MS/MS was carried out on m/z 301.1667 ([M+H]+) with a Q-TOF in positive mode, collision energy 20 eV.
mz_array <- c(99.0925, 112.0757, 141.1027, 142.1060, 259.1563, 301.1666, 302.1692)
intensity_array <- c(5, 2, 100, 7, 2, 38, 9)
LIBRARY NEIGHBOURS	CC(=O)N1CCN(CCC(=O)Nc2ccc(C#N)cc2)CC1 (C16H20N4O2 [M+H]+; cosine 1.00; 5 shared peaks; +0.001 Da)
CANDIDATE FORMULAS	C16H20N4O2 (+2.7 ppm), C15H25ClN2O2 (-3.4 ppm), C8H24N6O4S (+4.8 ppm), C15H24O6 (+7.1 ppm); 25 CHNOPSFCl formulas within 10 ppm
FORMULA	C16H20N4O2
RDBE	9
GROUPS	amide, tertiary amine, nitrile, benzene ring, piperazine
SMILES	CC(=O)N1CCN(CCC(=O)Nc2ccccc2C#N)CC1
NAME	3-(4-acetylpiperazin-1-yl)-N-(2-cyanophenyl)propanamide
